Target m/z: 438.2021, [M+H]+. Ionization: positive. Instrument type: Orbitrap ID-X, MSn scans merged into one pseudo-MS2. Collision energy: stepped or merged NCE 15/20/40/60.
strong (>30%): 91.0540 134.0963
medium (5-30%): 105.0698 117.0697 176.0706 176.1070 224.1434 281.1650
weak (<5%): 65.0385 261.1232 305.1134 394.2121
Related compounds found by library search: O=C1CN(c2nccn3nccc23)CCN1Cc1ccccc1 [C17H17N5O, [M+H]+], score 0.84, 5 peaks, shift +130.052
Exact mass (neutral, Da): 437.1951
Which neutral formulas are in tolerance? C24H27N3O5 (-0.6 ppm), C17H27N9O3S (-2.1 ppm), C17H32F5N3S2 (-2.2 ppm), C17H24FN9O4 (+3.0 ppm); 69 CHNOPSFCl formulas within 5 ppm
Best-fit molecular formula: C24H27N3O5
Which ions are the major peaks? 394.2121 C23H28N3O3+; 261.1232 C14H17N2O3+; 176.1070 C11H14NO+; 176.0706 C10H10NO2+; 134.0963 C9H12N+; 117.0697 C9H9+; 105.0698 C8H9+; 91.0540 C7H7+
Can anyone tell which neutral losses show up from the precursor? CO2 (carbon dioxide) to 394.2121
Top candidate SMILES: O=C(NCC(=O)N1CCc2ccccc2C1)C1CC(O)CN1C(=O)OCc1ccccc1
